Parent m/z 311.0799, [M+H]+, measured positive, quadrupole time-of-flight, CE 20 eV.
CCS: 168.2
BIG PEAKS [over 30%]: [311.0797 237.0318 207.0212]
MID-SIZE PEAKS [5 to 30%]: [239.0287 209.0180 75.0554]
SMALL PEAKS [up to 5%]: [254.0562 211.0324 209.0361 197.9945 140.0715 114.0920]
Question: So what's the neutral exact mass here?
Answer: 310.0720
Question: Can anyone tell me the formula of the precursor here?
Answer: C14H16ClN2O4+
Question: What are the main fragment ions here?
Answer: 237.0318 C12H10ClO3+, 207.0212 C11H8ClO2+, 75.0554 C2H7N2O+
Question: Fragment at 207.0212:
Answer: C11H8ClO2+
Question: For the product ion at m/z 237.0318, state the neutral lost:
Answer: C2H6N2O
Question: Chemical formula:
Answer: C14H15ClN2O4
Question: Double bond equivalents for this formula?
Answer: 8
Question: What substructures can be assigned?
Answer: phenol, urea, benzene ring, aryl chloride
Question: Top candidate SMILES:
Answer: CN1C(=O)NC2c3cc(Cl)cc(O)c3OC13CCOCC23
